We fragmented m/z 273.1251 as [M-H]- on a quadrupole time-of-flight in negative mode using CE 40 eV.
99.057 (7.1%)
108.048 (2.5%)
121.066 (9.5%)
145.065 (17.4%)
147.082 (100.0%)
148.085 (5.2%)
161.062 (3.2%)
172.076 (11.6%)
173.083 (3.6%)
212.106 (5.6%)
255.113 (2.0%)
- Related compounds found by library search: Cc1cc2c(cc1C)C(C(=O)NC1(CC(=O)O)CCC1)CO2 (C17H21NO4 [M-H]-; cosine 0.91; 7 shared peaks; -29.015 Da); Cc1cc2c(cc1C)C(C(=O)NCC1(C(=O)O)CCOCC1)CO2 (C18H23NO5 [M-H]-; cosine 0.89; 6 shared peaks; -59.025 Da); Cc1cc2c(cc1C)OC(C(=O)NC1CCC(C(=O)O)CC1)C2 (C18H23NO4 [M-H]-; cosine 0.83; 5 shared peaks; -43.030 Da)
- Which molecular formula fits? C15H18N2O3
- Molecular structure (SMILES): Cc1cc2c(cc1C)C(C(=O)NC1(C(N)=O)CC1)CO2
